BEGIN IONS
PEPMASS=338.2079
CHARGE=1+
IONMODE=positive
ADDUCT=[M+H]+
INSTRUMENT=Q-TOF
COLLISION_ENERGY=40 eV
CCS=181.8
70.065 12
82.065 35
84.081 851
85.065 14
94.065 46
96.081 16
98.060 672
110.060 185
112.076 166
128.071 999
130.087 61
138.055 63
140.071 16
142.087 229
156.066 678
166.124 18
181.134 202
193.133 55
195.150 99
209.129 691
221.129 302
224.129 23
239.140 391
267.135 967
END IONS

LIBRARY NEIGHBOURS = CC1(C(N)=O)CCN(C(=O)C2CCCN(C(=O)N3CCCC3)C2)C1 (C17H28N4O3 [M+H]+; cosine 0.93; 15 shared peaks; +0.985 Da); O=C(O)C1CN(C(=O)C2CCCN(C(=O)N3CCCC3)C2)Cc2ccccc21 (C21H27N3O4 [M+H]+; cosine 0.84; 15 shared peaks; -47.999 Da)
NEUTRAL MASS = 337.2002
CANDIDATE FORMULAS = C10H27N9O2S (-0.6 ppm), C17H27N3O4 (+1.4 ppm), C15H24FN7O (-6.0 ppm); 25 CHNOPSFCl formulas within 10 ppm
FORMULA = C17H27N3O4
PRECURSOR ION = C17H28N3O4+
FRAGMENTS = 267.135 C13H19N2O4+, 239.140 C12H19N2O3+, 221.129 C12H17N2O2+, 209.129 C11H17N2O2+, 156.066 C7H10NO3+, 128.071 C6H10NO2+, 98.060 C5H8NO+, 84.081 C5H10N+
NEUTRAL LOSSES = C4H9N (pyrrolidine) to 267.135
RDBE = 6
GROUPS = carboxylic acid, amide, urea, piperidine, pyrrolidine
SMILES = CC1(C(=O)O)CCN(C(=O)C2CCCN(C(=O)N3CCCC3)C2)C1
